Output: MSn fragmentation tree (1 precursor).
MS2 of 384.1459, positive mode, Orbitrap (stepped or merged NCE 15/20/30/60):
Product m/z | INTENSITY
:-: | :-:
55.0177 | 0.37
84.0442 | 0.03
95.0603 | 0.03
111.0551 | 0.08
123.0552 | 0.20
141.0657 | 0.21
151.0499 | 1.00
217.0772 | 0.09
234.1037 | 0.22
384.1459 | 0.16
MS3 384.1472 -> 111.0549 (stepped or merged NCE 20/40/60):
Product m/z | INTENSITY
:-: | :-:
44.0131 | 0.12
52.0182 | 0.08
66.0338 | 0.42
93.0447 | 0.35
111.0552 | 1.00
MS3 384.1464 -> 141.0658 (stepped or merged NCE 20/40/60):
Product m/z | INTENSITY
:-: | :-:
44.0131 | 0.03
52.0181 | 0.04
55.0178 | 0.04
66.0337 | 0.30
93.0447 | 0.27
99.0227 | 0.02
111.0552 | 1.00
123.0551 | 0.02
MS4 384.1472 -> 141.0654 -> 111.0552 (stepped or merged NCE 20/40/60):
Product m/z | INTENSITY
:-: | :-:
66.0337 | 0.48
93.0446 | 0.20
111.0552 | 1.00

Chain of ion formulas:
C19H19FN5O3+ -(C14H12FN3O2)-> C5H7N2O+
{"adduct": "[M+H]+", "formula": "C19H18FN5O3", "smiles": "Cc1cc(=O)n(CC(=O)NCCn2nc(-c3ccc(F)cc3)ccc2=O)cn1"}
